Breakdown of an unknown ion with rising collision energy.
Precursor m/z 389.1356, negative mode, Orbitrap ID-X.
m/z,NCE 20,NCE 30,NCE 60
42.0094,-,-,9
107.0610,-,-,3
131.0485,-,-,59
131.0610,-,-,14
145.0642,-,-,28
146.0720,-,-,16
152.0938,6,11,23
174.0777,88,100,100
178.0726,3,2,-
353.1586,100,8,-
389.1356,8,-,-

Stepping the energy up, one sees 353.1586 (C15H17N10O-) lose its lead to 174.0777 (C8H8N5-).
adduct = [M+Cl]-
fragments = 353.1586 C15H17N10O-, 174.0777 C8H8N5-, 152.0938 C6H10N5-, 131.0610 C8H7N2-
formula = C15H18N10O
smiles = Cc1nnnn1-c1cccc(NC(=O)NC2CCc3nnnn3CC2)c1
